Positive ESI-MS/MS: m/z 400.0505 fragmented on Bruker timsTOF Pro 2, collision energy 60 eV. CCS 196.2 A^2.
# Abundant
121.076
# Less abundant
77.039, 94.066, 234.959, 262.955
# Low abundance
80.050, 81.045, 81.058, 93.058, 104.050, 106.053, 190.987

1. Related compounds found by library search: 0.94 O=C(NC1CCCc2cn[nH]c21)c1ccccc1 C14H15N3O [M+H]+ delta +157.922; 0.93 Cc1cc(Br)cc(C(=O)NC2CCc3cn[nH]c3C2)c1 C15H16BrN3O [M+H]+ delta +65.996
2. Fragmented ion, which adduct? [M+H]+
3. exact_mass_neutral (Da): 399.0420
4. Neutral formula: C17H13ClF3N3OS
5. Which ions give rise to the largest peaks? 262.955 C10H3ClF3OS+, 234.959 C9H3ClF3S+, 121.076 C7H9N2+, 81.058 C5H7N+
6. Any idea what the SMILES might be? O=C(NC1CCc2cn[nH]c2C1)c1sc2cc(C(F)(F)F)ccc2c1Cl
